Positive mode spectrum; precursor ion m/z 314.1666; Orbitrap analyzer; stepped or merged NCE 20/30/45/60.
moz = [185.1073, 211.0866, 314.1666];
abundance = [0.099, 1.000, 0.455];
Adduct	[M+H]+
Neutral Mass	313.1590
Fragments	211.0866 C13H11N2O+; 185.1073 C12H13N2+
Formula	C18H20FN3O
Rdbe	10
Smiles	Cc1cc(NC(=O)NC2CC(C)(F)C2)ccc1-c1ccncc1
